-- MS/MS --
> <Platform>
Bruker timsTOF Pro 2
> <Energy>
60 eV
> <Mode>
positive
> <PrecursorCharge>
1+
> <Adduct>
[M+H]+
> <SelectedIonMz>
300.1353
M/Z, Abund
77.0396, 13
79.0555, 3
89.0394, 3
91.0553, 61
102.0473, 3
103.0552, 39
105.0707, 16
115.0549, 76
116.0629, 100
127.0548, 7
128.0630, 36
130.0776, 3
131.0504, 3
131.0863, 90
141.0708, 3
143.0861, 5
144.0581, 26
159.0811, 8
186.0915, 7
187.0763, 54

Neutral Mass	299.1270
Precursor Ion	C16H18N3O3+
Formula	C16H17N3O3
Groups	amide, benzene ring, furan
Smiles	CCc1ccc2oc(C(=O)Nc3nonc3CC)c(C)c2c1
